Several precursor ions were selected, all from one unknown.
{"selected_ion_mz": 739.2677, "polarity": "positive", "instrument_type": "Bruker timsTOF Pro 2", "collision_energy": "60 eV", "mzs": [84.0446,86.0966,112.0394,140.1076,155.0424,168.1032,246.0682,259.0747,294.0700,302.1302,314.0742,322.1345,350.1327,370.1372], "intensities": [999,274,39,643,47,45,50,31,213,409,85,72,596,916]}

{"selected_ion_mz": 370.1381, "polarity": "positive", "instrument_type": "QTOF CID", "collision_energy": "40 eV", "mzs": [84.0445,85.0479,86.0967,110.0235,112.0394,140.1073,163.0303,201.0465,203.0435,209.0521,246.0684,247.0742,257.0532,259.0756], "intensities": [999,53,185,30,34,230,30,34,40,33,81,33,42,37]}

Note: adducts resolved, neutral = 369.1302 from 739.2677 as [2M+H]+; 369.1308 from 370.1381 as [M+H]+.
FORMULA: C17H18F3N3O3
FRAGMENTS: from the [M+H]+ precursor, 257.0532 C11H8F3N2O2+, 203.0435 C8H6F3N2O+, 140.1073 C8H14NO+, 86.0967 C5H12N+, 84.0445 C4H6NO+
SMILES: CC(C)CN1CC(c2nc(-c3cc(OC(F)F)ccc3F)no2)CC1=O
